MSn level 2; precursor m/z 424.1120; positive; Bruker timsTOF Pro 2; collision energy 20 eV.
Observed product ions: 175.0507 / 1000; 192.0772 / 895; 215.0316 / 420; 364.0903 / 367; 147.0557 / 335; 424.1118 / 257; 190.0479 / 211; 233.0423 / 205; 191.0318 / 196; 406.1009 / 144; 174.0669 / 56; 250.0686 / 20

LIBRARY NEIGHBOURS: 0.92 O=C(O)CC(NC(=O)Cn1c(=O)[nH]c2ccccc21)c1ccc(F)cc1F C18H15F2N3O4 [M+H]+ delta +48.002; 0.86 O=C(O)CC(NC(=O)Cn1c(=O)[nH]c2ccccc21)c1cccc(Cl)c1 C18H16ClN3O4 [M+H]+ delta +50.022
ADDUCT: [M+H]+
FORMULA: C19H16F3N3O5
GROUPS: carboxylic acid, amide, benzene ring, imidazole, trifluoromethyl
SMILES: O=C(O)CC(NC(=O)Cn1c(=O)[nH]c2ccccc21)c1ccc(OC(F)(F)F)cc1
